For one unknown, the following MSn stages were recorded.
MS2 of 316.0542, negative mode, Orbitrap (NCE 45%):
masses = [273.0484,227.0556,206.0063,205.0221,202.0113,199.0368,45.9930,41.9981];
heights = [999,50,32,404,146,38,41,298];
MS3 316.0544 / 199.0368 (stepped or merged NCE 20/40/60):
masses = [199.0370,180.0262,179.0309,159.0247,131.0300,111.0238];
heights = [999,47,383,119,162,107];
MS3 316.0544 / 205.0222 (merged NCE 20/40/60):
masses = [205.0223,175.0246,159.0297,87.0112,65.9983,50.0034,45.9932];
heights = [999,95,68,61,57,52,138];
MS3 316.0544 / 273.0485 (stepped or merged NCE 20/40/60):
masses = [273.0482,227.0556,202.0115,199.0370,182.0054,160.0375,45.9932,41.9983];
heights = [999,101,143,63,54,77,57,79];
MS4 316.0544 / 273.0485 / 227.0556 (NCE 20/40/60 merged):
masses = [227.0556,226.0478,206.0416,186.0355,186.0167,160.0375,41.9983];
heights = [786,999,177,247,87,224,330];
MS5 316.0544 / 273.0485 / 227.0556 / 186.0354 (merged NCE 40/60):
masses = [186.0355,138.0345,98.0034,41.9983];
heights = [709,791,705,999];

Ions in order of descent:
C12H9F3N3O4-, minus CHNO gives C11H8F3N2O3-, minus NO2 gives C11H8F3NO-, minus F2H3 gives C11H5FNO-
ADDUCT: [M-H]-
FORMULA: C12H10F3N3O4
CLASS: Imidazolidines
NAME: nilutamide
SMILES: CC1(C)NC(=O)N(c2ccc([N+](=O)[O-])c(C(F)(F)F)c2)C1=O
